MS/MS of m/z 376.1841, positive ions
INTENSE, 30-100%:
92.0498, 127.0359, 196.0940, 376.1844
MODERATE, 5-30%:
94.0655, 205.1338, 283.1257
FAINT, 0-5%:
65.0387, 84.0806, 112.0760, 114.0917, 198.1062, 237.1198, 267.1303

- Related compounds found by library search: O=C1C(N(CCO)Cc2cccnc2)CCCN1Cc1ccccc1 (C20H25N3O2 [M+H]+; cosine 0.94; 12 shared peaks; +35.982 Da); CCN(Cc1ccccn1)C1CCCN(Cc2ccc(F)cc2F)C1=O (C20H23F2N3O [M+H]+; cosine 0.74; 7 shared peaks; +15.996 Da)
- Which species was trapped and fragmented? [M+H]+
- Uncharged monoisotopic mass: 375.1758
- Which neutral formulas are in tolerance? C10H24F3N9OS (-2.2 ppm), C20H23F2N3O2 (+2.6 ppm), C16H32Cl2FNO3 (+6.7 ppm), C19H31ClFNOS (-8.2 ppm); 71 CHNOPSFCl formulas within 10 ppm
- Identify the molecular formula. C20H23F2N3O2
- From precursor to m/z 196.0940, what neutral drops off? C9H12N2O2
- Index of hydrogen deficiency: 10
- Which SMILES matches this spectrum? c1cncc(CN(CCO)C2CCCN(Cc3ccc(F)cc3F)C2=O)c1
- Instrument: Bruker timsTOF Pro 2
- Which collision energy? stepped 20/40/60 eV
- CCS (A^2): 186.8
